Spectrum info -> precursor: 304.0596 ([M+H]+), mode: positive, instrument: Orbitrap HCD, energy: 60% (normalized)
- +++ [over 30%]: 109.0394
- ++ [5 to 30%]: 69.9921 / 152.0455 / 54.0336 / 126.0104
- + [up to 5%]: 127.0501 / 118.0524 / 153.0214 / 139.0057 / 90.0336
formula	C13H10ClN5O2
smiles	Cn1nccc1C(=O)Nc1nnc(-c2ccccc2Cl)o1
